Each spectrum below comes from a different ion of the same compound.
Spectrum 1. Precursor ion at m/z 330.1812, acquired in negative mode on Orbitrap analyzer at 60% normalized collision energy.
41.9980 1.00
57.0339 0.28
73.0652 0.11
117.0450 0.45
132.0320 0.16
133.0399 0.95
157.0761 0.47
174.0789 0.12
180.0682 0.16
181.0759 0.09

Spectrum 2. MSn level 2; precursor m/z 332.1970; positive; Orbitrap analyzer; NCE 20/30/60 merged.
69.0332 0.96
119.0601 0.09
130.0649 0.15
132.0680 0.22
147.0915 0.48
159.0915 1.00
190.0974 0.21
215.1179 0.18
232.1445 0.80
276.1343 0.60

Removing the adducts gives 331.1885 from 330.1812 as [M-H]-, 331.1897 from 332.1970 as [M+H]+.
MolecularFormula: C18H25N3O3
What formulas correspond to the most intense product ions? from the [M-H]- precursor, 157.0761 C10H9N2-, 133.0399 C7H5N2O-, 117.0450 C7H5N2-, 57.0339 C3H5O-, 41.9980 CNO-
Structure, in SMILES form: CC(C)(C)OC(=O)N1CC(Nc2ccccc2NC(=O)C2CC2)C1
